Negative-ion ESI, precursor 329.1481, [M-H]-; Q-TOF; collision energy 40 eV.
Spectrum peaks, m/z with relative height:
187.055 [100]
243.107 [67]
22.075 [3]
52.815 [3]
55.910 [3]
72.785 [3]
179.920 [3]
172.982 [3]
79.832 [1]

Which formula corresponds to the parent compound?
C16H21F3N2O2
Which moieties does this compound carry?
amide; alcohol; aniline nitrogen; benzene ring; piperidine; trifluoromethyl
Suggested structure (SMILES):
CC(C)(O)C(=O)NC1CCN(c2cccc(C(F)(F)F)c2)CC1
